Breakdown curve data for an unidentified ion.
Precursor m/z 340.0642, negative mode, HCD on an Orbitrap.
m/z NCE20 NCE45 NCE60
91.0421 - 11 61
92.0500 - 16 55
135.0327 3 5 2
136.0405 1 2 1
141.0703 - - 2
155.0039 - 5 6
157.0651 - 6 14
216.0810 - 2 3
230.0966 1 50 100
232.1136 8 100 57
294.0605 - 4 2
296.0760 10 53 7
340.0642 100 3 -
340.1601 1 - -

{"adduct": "[M-H]-", "fragments": "296.0760 C17H14NO2S-; 92.0500 C6H6N-; 91.0421 C6H5N-", "formula": "C18H15NO4S", "smiles": "c1cc(S(=O)(=O)Nc2ccccc2C(=O)O)c2ccccc2c1C"}
